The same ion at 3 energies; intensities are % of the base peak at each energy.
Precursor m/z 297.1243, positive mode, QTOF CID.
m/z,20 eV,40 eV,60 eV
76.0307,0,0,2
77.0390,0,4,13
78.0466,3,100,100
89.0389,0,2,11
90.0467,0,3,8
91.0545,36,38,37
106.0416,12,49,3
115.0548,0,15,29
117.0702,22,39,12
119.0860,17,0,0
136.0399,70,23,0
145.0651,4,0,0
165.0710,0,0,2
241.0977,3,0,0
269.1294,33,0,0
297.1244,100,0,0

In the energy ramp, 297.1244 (C17H17N2O3+) starts as the base peak and 78.0466 (C6H6+) ends as it.
{"adduct": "[M+H]+", "formula": "C17H16N2O3", "name": "N-[(4-nitrophenyl)methyl]-1-phenylcyclopropane-1-carboxamide", "smiles": "O=C(NCc1ccc([N+](=O)[O-])cc1)C1(c2ccccc2)CC1"}
